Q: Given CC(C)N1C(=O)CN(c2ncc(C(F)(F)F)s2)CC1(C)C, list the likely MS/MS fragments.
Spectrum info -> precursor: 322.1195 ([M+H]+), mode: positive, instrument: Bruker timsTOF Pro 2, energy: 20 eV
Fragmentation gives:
# +++ over 30%
322.1203	263.0466	235.0517
# ++ 5 to 30%
280.0732
# + up to 5%
252.0784	114.1282	223.0515
CCS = 172.0
